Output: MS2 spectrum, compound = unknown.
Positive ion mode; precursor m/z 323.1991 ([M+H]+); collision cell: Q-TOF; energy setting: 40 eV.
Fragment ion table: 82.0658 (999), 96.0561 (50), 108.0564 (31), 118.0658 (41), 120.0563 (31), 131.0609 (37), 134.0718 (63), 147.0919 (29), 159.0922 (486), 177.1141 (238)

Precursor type [M+H]+; M(neutral) = 323.1991 - 1.0073 = 322.1918 Da.
10 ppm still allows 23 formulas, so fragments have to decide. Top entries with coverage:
C15H23FN6O +0.3 ppm, 100%
C17H27ClN4 -1.9 ppm, 100%
C18H22N6 +3.8 ppm, 100%
C15H26N6S -6.6 ppm, 100%
C17H26N2O4 +8.0 ppm, 79%
Equal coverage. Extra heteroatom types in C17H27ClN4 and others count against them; C18H22N6 stands (+3.8 ppm, RDBE 11).
The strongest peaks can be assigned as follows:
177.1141 C9H13N4+, loss of C9H10N2
159.0922 C10H11N2+, loss of C8H12N4
134.0718 C7H8N3+, loss of C11H15N3
131.0609 C8H7N2+, loss of C10H16N4
120.0563 C6H6N3+, loss of C12H17N3
108.0564 C5H6N3+, loss of C13H17N3
96.0561 C4H6N3+, loss of C14H17N3
82.0658 C5H8N+, loss of C13H15N5
Pieces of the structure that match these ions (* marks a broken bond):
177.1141 *CN1CCC(Nc2ncccn2)C1
159.0922 *Cc1nc2ccccc2n1CC
108.0564 *C(*)Nc1ncccn1
96.0561 *Nc1ncccn1
Answer: C18H22N6, CCn1c(CN2CCC(Nc3ncccn3)C2)nc2ccccc21
